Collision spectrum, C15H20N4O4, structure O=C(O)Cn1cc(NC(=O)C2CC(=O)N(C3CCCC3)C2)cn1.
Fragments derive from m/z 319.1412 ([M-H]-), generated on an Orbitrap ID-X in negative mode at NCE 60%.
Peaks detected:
41.9982 64 CNO-
67.0297 7 C3H3N2-
70.0295 17 C3H4NO-
74.0247 7
82.0294 14 C4H4NO-
97.0405 7 C4H5N2O-
98.0245 100 C4H4NO2-
178.0872 10 C10H12NO2-
